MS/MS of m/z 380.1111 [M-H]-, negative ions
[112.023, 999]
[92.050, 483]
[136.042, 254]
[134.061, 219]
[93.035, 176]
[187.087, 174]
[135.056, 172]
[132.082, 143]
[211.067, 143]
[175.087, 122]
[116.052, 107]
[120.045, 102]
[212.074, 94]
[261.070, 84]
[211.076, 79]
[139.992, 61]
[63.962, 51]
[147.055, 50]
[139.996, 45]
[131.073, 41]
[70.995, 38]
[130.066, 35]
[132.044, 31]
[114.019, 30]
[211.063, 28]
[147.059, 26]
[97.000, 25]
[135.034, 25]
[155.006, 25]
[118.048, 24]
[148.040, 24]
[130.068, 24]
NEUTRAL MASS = 381.1181
FORMULA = C17H23N3O3S2
FRAGMENTS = 134.061 C8H8NO-; 112.023 C5H6NS-; 92.050 C6H6N-
RDBE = 8
SMILES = CC(C)(C)NS(=O)(=O)c1ccc(C(=O)NCCc2csc(C)n2)cc1
INSTRUMENT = Bruker timsTOF Pro 2
COLLISION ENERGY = 60 eV
CCS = 199.3
